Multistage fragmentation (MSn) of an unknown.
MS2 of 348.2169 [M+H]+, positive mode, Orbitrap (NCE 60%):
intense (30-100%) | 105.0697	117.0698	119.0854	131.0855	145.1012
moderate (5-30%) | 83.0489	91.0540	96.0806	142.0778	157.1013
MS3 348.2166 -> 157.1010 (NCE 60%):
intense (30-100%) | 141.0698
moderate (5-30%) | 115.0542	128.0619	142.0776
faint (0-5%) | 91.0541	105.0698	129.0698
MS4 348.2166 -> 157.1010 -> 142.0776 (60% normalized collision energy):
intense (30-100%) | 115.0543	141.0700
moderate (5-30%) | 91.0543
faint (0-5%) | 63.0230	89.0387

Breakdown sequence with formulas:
C20H30NO4+ -(C8H17NO4)-> C12H13+ -(CH3)-> C11H10+
1. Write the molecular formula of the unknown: C20H29NO4
2. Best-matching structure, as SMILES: COCC1(O)CCN(C(=O)C2(c3ccc(C)cc3)CCOCC2)CC1
